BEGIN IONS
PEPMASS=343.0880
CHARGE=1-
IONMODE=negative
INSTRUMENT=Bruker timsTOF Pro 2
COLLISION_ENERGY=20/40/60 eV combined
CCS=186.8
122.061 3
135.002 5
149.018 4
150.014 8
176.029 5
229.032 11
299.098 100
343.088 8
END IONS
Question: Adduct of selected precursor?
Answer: [M-H]-
Question: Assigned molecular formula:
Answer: C16H16N4O3S
Question: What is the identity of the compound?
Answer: 3-[(4-{thieno[3,2-d]pyrimidin-4-yl}piperazin-1-yl)methyl]furan-2-carboxylic acid
Question: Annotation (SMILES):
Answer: N1(c2ncnc3ccsc23)CCN(Cc2ccoc2C(=O)O)CC1
